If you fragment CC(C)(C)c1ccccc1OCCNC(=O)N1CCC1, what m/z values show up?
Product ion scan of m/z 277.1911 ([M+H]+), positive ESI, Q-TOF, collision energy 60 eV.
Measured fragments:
No.,M/Z,Relative intensity,label
1,84.0456,102,C4H6NO+
2,99.0564,999,C4H7N2O+
3,127.0875,192,C6H11N2O+
CCS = 170.5
